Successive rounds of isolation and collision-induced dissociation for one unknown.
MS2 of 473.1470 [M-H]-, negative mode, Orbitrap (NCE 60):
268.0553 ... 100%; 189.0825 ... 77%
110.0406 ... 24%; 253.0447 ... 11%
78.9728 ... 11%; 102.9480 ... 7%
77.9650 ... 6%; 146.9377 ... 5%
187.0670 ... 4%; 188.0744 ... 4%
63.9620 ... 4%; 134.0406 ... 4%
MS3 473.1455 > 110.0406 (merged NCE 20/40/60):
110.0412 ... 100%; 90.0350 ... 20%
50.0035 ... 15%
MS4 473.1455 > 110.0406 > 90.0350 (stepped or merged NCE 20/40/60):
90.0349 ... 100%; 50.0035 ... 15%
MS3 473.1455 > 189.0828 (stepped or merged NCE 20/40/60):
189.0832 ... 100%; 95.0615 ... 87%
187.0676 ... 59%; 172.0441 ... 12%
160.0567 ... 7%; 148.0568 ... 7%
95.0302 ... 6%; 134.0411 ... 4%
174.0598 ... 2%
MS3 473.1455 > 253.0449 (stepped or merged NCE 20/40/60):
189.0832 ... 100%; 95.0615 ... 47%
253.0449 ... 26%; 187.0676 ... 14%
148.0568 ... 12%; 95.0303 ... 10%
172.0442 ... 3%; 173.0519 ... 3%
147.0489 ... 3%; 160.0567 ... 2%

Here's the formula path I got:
C23H23F2N4O3S- -(C17H18FN3O3S)-> C6H5FN- -(FH)-> C6H4N-
C23H23F2N4O3S- -(C12H13FN2O)-> C11H10FN2O2S-
{"formula": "C23H24F2N4O3S", "smiles": "Cc1nn(-c2ccc(F)cc2)c(C)c1S(=O)(=O)N1CCC(C(=O)Nc2ccccc2F)CC1"}
